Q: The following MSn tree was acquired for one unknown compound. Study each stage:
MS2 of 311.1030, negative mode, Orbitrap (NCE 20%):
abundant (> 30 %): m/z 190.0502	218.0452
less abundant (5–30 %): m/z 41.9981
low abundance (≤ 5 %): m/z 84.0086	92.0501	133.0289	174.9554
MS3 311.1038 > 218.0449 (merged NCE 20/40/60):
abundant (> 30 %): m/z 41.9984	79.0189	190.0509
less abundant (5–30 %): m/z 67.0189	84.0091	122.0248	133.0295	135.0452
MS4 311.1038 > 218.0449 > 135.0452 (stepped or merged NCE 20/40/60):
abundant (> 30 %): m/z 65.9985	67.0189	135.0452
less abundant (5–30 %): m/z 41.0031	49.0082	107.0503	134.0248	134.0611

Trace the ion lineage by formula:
C17H15N2O4- -(C6H7N)-> C11H8NO4- -(C3HNO2)-> C8H7O2-
adduct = [M-H]-
formula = C17H16N2O4
smiles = O=C(NCC(O)c1ccc(-c2ccco2)o1)Nc1ccccc1
